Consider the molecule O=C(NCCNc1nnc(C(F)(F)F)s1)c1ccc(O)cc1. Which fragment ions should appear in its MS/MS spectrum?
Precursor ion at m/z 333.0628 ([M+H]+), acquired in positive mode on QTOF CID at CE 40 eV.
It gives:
121.0289 <100>, 93.0339 <12>, 164.0712 <11>, 196.0155 <9>
